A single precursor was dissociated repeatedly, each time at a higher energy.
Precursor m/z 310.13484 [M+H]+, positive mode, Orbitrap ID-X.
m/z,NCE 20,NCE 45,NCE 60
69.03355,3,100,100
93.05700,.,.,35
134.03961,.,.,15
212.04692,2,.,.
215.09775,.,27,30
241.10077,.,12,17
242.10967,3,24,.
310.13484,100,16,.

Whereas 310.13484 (C18H17FN3O+) is the most intense fragment under gentle conditions, 69.03355 (C4H5O+) prevails under harsh ones.
formula	C18H16FN3O
class	Azoles / Imidazoles
smiles	Cc1ccn2c(NC(=O)C3CC3)c(-c3ccc(F)cc3)nc2c1
